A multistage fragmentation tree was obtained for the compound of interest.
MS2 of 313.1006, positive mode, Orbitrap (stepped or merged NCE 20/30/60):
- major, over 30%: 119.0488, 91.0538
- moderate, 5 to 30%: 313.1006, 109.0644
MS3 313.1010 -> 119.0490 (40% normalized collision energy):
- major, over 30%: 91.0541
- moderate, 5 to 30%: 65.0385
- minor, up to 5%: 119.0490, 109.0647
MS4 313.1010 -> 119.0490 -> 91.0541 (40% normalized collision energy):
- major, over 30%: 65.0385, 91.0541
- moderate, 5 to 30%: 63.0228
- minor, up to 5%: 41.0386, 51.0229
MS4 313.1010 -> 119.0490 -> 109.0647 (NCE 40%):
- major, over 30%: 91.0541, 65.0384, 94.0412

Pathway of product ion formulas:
C17H17N2O2S+ -(C9H10N2OS)-> C8H7O+ -(CO)-> C7H7+
What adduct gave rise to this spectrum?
[M+H]+
What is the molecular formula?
C17H16N2O2S
What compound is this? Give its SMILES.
CCOc1ccc2nc(NC(=O)c3ccccc3C)sc2c1
